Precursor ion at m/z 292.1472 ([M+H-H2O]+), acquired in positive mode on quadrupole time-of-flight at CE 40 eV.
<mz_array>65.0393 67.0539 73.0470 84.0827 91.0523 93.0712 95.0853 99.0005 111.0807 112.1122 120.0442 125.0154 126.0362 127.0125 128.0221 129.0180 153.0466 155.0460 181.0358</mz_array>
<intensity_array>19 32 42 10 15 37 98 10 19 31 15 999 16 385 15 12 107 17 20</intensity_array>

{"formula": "C17H24ClNO2", "smiles": "CC(Cc1cccc(Cl)c1)C(=O)NCC1(CCO)CCC1"}
